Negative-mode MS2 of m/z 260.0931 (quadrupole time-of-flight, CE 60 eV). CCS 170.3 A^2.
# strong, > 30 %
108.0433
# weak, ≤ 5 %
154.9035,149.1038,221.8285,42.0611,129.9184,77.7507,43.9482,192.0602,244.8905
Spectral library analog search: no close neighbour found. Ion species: [M-H]-. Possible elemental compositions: C14H15NO4 (+1.0 ppm), C9H15F4NO3 (+6.0 ppm), C15H16FNS (+6.2 ppm); 17 CHNOPSFCl formulas within 10 ppm. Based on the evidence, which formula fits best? C14H15NO4. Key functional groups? carboxylic acid, amide, benzene ring. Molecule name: 2-[3-(cyclopent-3-ene-1-amido)phenoxy]acetic acid. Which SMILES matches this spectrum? O=C(O)COc1cccc(NC(=O)C2CC=CC2)c1.
